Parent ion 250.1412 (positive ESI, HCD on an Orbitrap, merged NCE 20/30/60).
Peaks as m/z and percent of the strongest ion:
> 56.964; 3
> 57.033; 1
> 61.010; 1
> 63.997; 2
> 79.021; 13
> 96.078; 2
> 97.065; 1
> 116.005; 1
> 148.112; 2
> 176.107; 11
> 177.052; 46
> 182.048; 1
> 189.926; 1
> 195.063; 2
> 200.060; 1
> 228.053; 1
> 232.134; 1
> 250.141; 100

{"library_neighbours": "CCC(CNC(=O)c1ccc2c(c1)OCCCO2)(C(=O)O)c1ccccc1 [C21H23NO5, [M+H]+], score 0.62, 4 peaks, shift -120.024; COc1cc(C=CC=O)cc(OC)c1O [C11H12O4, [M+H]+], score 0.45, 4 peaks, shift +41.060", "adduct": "[M+Na]+", "formula": "C12H21NO3", "smiles": "CC(C)(C)NC(=O)CC1(C(=O)O)CCCC1", "name": "1-[(tert-butylcarbamoyl)methyl]cyclopentane-1-carboxylic acid"}
